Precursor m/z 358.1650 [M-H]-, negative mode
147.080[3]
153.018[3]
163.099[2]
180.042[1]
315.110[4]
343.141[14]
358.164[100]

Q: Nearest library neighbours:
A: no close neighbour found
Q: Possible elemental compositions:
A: C20H25NO5 (-2.8 ppm), C13H30FN3O3S2 (+2.8 ppm), C14H30ClNO7 (+3.3 ppm), C24H25NS (+4.2 ppm); 27 CHNOPSFCl formulas within 5 ppm
Q: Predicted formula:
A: C20H25NO5
Q: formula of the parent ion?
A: C20H24NO5-
Q: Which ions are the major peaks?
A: 343.141 C19H21NO5-, 315.110 C17H17NO5-
Q: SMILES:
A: COc1cc(C(=O)Nc2cc(C)c(O)cc2C(C)C)cc(OC)c1OC
Q: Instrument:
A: Orbitrap ID-X
Q: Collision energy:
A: 20% (normalized)
